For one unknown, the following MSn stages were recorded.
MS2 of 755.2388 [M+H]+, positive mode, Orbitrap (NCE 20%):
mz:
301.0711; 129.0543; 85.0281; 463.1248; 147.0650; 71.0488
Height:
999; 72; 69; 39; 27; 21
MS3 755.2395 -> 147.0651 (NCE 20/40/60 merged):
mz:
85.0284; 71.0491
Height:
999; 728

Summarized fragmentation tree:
C34H43O19+ -(C28H32O15)-> C6H11O4+
Question: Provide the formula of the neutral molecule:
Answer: C34H42O19
Question: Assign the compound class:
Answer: Phenylpropanoids and polyketides > Flavonoids > Flavonoid glycosides
Question: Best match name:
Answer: Oxytroflavoside G
Question: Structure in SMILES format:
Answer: COc1cc(O)c2c(=O)c(OC3OC(COC4OC(C)C(O)C(O)C4O)C(O)C(O)C3OC3OC(C)C(O)C(O)C3O)c(-c3ccc(O)cc3)oc2c1
Question: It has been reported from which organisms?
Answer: Oxytropis falcata
